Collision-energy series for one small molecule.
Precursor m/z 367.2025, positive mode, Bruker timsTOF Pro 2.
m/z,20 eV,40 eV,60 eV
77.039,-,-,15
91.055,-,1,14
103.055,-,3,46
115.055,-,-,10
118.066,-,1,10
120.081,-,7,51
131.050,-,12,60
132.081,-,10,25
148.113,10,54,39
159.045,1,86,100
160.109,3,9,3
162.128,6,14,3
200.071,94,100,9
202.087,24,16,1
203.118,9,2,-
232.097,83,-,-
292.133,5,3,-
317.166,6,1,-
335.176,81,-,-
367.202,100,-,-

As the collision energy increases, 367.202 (C22H27N2O3+) gives way to 159.045 (C10H7O2+) as the dominant ion.
1. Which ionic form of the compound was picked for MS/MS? [M+H]+
2. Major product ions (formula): 335.176 C21H23N2O2+; 232.097 C13H14NO3+; 202.087 C12H12NO2+; 200.071 C12H10NO2+; 162.128 C11H16N+; 159.045 C10H7O2+; 148.113 C10H14N+; 132.081 C9H10N+
3. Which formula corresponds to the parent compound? C22H26N2O3
4. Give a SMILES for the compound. CCN(CCNC(=O)c1oc2ccccc2c1COC)c1cccc(C)c1
5. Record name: N-{2-[ethyl(3-methylphenyl)amino]ethyl}-3-(methoxymethyl)-1-benzofuran-2-carboxamide
